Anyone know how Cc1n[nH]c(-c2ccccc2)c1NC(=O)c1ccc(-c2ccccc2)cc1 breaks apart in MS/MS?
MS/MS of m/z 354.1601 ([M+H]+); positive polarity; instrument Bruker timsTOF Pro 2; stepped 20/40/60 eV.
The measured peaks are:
127.0549 <23>,
151.0551 <59> = C12H7+,
152.0626 <362> = C12H8+,
153.0704 <410> = C12H9+,
157.0765 <24> = C10H9N2+,
181.0656 <714> = C13H9O+,
200.0826 <23> = C11H10N3O+,
354.1606 <999> = C23H20N3O+
CCS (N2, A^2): 199.5
